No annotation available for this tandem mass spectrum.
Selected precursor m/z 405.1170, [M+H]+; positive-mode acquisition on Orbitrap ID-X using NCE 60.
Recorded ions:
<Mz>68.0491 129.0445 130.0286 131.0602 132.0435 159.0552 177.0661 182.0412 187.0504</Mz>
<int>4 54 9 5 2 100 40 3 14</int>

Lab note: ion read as [M+H]+, so M = 405.1170 - 1.0073 = 404.1097 Da.
100 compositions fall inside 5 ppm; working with C19H15F3N4O3 (+0.2 ppm; RDBE 13).
How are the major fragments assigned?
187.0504 C10H7N2O2+, loss of C9H9F3N2O
177.0661 C9H9N2O2+, loss of C10H7F3N2O
159.0552 C9H7N2O+, loss of C10H9F3N2O2
131.0602 C8H7N2+, loss of C11H9F3N2O3
130.0286 C8H4NO+, loss of C11H12F3N3O2
129.0445 C8H5N2+, loss of C11H11F3N2O3
68.0491 C4H6N+, loss of C15H10F3N3O3
Interpreted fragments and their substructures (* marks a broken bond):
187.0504 *C(=O)Cn1cnc2ccccc2c1=O
177.0661 *C(=O)N1CC(Oc2ccnc(*)c2)C1
159.0552 *Cn1cnc2ccccc2c1=O
With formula C19H15F3N4O3, the structure that explains the spectrum is C(F)(F)(F)c1cc(OC2CN(C(=O)Cn3cnc4ccccc4c3=O)C2)ccn1.
